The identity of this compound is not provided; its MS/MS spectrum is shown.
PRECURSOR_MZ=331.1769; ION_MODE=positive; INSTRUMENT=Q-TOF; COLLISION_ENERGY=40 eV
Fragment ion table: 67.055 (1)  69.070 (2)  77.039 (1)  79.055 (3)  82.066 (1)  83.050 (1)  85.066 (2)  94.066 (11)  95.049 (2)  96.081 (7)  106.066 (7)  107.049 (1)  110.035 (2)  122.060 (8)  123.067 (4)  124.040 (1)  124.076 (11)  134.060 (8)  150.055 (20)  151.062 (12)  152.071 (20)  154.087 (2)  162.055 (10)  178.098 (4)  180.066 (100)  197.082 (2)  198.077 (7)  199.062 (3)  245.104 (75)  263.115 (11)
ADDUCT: [M+H]+
NEUTRAL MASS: 330.1692
FRAGMENTS: 263.115 C12H15N4O3+; 245.104 C12H13N4O2+; 180.066 C9H10NO3+; 152.071 C8H10NO2+; 151.062 C6H7N4O+; 150.055 C8H8NO2+; 124.076 C7H10NO+; 94.066 C6H8N+
FORMULA: C17H22N4O3
SMILES: o1cc(C(=O)Nc2ccnn2C(C)C2CC2)nc1C1CCOCC1
NAME: N-[1-(1-cyclopropylethyl)-1H-pyrazol-5-yl]-2-(oxan-4-yl)-1,3-oxazole-4-carboxamide
